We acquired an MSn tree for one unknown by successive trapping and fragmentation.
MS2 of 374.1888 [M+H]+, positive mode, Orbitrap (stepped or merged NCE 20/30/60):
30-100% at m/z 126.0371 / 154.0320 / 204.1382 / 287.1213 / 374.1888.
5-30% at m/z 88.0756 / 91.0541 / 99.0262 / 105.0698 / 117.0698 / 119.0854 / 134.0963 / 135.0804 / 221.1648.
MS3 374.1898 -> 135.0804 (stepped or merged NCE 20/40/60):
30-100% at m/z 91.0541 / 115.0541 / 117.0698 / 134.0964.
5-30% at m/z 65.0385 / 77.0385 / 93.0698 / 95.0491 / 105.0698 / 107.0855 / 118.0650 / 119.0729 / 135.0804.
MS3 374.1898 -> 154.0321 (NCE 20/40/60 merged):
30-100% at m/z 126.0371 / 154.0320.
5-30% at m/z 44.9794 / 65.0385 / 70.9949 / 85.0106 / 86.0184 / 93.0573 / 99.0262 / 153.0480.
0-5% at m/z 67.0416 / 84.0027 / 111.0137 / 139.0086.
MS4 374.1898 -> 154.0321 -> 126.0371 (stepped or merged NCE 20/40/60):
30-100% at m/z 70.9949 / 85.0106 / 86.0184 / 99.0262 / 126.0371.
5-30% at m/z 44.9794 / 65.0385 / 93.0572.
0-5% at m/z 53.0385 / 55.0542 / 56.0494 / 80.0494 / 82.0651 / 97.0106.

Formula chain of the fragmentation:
C20H28N3O2S+ -(C13H20N2O)-> C7H8NOS+ -(CO)-> C6H8NS+
Formula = C20H27N3O2S
Smiles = c1cc(C(CN2CCOCC2)NC(=O)Cc2nc(CC)cs2)ccc1C
